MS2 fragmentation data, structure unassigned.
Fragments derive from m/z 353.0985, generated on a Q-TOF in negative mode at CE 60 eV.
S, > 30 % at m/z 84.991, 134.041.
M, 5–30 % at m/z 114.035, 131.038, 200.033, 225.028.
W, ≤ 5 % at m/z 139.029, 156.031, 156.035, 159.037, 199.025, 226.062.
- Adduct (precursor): [M-H]-
- Which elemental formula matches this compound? C14H13F3N6O2
- Structure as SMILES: CC(NC(=O)c1cc2ccc(OC(F)(F)F)cc2[nH]1)c1nnnn1C
